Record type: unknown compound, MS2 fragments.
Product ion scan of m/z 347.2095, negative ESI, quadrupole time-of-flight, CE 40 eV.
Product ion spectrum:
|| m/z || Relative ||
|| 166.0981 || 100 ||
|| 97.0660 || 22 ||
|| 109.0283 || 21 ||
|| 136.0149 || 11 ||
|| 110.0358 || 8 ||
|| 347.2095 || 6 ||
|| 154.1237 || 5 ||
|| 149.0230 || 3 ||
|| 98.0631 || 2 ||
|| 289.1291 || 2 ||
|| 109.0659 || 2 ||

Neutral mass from [M-H]-: 347.2095 + 1.0073 = 348.2168 Da.
Elemental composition C18H28N4O3 (+1.8 ppm, RDBE 7), picked from 22 formulas within 10 ppm.
Working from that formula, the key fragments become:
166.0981 C8H12N3O-, loss of C10H15NO2
154.1237 C9H16NO-, loss of C9H11N3O2
136.0149 C5H2N3O2-, loss of C13H25NO
110.0358 C4H4N3O-, loss of C14H23NO2
109.0283 C6H5O2-, loss of C12H22N4O
97.0660 C6H9O-, loss of C12H18N4O2
Candidate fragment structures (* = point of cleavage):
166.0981 *Nc1cc(OCC(C)C)ncn1
154.1237 *N1CCC(O)(C2CCC2)CC1
136.0149 *Oc1cc(NC(*)=O)ncn1
110.0358 *Nc1cc(O*)ncn1
Our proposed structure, CC(C)COc1cc(NC(=O)N2CCC(O)(C3CCC3)CC2)ncn1, matches the formula C18H28N4O3.
